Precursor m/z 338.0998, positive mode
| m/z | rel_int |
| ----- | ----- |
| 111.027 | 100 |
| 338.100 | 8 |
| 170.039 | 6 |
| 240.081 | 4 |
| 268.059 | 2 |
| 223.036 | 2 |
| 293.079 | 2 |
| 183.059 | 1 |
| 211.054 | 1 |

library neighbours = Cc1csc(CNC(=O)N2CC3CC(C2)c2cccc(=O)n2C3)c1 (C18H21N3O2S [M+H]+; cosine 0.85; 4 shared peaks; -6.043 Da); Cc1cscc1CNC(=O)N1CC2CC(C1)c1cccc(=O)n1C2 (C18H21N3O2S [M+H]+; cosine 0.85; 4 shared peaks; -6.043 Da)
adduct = [M+H]+
neutral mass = 337.0919
formula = C15H19N3O2S2
fragments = 240.081 C10H14N3O2S+; 170.039 C6H8N3OS+; 111.027 C6H7S+
smiles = Cc1csc(CNC(=O)Cc2csc(NC(=O)C(C)C)n2)c1
instrument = Bruker timsTOF Pro 2
collision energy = 20 eV
ccs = 189.3
